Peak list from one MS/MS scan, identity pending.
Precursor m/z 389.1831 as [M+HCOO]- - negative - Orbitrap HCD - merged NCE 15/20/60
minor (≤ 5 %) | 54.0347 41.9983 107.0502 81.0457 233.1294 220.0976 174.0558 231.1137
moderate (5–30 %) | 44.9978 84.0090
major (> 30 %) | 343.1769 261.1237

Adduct [M+HCOO]- -> M = 389.1831 - 44.9982 = 344.1849 Da
Within 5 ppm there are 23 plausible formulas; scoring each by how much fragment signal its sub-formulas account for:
C18H24N4O3 +0.2 ppm, 100%
C16H26F2N4S +0.8 ppm, 100%
C11H24N10OS -1.8 ppm, 100%
C12H25N8O2P +3.2 ppm, 100%
Coverage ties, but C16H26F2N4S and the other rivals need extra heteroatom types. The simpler C18H24N4O3 is right (+0.2 ppm; RDBE 9).
Sub-formulas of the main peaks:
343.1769 C18H23N4O3-, loss of formic acid from the adduct (CH2O2)
261.1237 C14H17N2O3-, loss of C5H8N2O2
84.0090 C3H2NO2-, loss of C16H23N3O3
54.0347 C3H4N-, loss of C16H21N3O5
41.9983 CNO-, loss of C18H25N3O4; cyanate
Candidate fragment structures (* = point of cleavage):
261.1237 *C(O)CNC(=O)c1ccc(N2CCOCC2)c(C)c1
84.0090 *C(=O)NCC(*)O
Assigned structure N(CC(O)c1ccnn1C)C(=O)c1ccc(N2CCOCC2)c(C)c1; molecular formula C18H24N4O3.
